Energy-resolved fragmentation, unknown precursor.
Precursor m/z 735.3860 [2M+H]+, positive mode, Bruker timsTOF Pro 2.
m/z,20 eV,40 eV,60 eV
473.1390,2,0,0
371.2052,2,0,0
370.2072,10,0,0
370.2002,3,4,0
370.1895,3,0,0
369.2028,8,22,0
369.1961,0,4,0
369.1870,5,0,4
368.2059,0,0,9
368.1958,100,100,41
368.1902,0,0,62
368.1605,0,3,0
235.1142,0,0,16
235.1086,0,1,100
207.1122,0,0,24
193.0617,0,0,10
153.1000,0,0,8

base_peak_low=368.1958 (C21H26N3O3+); base_peak_high=235.1086 (C12H15N2O3+)
formula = C21H25N3O3
smiles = C1(=O)CC(C(=O)Nc2ccc(=O)n(CCC)c2)CN1CCc1ccccc1
